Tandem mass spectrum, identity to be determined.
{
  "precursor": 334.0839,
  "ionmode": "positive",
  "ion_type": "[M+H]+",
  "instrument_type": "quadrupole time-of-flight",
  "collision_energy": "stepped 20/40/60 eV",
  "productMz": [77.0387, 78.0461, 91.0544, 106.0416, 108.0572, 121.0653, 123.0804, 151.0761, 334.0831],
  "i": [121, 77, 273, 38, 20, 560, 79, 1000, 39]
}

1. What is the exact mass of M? 333.0759
2. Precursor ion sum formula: C13H15F3N3O2S+
3. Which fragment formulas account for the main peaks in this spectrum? 151.0761 C9H11O2+; 123.0804 C8H11O+; 121.0653 C8H9O+; 91.0544 C7H7+; 77.0387 C6H5+
4. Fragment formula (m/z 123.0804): C8H11O+
5. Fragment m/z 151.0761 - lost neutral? C4H4F3N3S
6. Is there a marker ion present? 91.0544 = benzyl/tropylium, 77.0387 = phenyl
7. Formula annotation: C13H14F3N3O2S
8. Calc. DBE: 7
9. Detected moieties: methoxy, aniline nitrogen, benzene ring, trifluoromethyl
10. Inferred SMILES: COc1ccc(OC)c(CNc2nnc(CC(F)(F)F)s2)c1
